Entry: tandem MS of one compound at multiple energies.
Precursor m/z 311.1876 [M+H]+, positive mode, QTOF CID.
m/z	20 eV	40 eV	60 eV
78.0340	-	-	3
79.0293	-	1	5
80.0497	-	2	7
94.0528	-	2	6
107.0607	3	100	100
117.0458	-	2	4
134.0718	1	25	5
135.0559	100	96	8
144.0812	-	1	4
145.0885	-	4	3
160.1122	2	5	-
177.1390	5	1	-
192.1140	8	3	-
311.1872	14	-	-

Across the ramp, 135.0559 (C7H7N2O+) is the base peak at the low end and 107.0607 (C6H7N2+) at the high end.
{"fragments": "135.0559 C7H7N2O+; 134.0718 C7H8N3+; 107.0607 C6H7N2+", "formula": "C18H22N4O", "smiles": "CC1CN(C)c2ccccc2CN1C(=O)CCc1ncccn1"}
